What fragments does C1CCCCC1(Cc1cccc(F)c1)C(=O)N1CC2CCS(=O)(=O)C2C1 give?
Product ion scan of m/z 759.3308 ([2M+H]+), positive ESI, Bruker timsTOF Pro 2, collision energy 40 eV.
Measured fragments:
strong (>30%): 162.059 191.123
medium (5-30%): 109.045 219.120
weak (<5%): 123.061
Ion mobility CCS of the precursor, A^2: 253.5
